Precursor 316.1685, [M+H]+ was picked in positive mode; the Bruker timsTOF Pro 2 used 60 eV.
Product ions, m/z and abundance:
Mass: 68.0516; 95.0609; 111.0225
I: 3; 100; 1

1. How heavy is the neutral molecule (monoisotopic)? 315.1608
2. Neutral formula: C15H18FN7
3. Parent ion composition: C15H19FN7+
4. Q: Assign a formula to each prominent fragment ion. 95.0609 C5H7N2+
5. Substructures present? tertiary amine; benzene ring; pyrazole; aryl fluoride
6. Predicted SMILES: Cc1ccc(F)c(-n2nnnc2CN(C)Cc2cnn(C)c2)c1
